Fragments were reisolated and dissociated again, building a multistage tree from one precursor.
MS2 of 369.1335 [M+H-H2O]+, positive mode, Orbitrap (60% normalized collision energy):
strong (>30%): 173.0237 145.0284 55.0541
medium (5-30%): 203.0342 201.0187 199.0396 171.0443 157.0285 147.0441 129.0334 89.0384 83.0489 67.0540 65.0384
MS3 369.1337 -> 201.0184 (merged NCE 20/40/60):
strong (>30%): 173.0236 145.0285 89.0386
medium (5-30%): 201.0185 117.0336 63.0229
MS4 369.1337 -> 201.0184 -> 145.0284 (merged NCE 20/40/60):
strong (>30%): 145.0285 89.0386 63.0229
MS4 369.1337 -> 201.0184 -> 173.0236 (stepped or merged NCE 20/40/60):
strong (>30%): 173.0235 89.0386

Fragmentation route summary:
C21H21O6+ -(C10H16O2)-> C11H5O4+ -(C2O2)-> C9H5O2+
C21H21O6+ -(C10H16O2)-> C11H5O4+ -(CO)-> C10H5O3+
FORMULA	C21H22O7
NAME	Tomasin
SMILES	c1(=O)ccc2cc3ccoc3c(OCC(OC(=O)C(C)=CC)C(C)(C)O)c2o1
